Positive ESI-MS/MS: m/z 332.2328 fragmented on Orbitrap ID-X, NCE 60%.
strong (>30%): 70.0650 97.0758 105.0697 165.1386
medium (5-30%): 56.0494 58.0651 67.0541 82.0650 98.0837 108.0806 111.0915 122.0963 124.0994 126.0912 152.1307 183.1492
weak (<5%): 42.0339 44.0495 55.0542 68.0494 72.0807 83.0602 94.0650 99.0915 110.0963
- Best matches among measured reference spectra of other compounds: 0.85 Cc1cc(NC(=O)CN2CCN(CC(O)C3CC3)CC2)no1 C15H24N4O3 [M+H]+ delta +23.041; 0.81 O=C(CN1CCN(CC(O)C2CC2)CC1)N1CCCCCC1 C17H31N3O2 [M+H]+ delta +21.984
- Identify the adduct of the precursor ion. [M+H]+
- Enter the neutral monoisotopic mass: 331.2260
- Candidate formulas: C9H27F2N9O2 (-0.2 ppm), C19H29N3O2 (-1.4 ppm), C14H29F4N3O (+2.6 ppm); 7 CHNOPSFCl formulas within 5 ppm
- Which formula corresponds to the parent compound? C19H29N3O2
- Major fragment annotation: 165.1386 C10H17N2+; 105.0697 C8H9+; 97.0758 C5H9N2+
- Neutral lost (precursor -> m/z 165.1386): C9H13NO2
- Degree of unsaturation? 7
- Report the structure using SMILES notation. Cc1ccc(CNC(=O)CN2CCN(CC(O)C3CC3)CC2)cc1
